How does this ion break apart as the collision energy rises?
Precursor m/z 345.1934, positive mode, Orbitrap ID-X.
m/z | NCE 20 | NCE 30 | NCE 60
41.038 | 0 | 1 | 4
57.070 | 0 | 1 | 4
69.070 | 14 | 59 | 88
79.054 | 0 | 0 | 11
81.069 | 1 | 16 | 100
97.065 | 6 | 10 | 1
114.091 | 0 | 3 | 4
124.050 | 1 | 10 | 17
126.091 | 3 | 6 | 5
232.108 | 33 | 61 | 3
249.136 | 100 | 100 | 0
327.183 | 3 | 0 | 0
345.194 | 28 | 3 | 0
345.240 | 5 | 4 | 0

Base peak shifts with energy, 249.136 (C12H17N4O2+) first, then 81.069 (C6H9+) at the top of the ramp.
- Precursor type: [M+H]+
- Which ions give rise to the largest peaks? 249.136 C12H17N4O2+; 232.108 C12H14N3O2+; 124.050 C5H6N3O+; 81.069 C6H9+; 79.054 C6H7+; 69.070 C5H9+
- Molecular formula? C18H24N4O3
- Structure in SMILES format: C1(NC(=O)C2CCCC2)CCC(c2nc(-c3coc(C)n3)no2)CC1
